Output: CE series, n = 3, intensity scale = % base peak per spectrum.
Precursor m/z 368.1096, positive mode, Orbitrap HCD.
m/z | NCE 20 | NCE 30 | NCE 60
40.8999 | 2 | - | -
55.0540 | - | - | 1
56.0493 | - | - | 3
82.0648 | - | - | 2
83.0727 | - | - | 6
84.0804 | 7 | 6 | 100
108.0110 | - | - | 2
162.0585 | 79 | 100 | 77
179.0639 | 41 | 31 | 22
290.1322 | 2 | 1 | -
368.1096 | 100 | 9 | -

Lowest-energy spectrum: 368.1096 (C16H22N3O3S2+) on top. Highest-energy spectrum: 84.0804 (C5H10N+) on top.
{"adduct": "[M+H]+", "fragments": "179.0639 C9H11N2S+; 162.0585 C6H12NO2S+; 84.0804 C5H10N+", "formula": "C16H21N3O3S2", "smiles": "Cc1cc(C)c2sc(NC(=O)C3CCCCN3S(C)(=O)=O)nc2c1"}
